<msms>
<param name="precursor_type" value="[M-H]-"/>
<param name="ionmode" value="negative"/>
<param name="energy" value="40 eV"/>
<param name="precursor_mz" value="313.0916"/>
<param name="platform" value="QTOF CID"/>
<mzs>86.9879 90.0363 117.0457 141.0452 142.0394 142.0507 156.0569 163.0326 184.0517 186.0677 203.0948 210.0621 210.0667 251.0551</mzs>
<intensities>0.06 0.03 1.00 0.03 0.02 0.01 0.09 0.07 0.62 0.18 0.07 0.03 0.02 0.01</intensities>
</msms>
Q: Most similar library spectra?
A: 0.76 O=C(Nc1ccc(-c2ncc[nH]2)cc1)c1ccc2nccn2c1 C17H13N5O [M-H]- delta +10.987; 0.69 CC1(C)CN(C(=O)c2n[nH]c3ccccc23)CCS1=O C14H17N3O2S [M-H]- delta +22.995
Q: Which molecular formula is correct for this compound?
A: C13H13F3N4O2
Q: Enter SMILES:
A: C(C(=O)NCCNC(=O)c1[nH]nc2ccccc12)C(F)(F)F
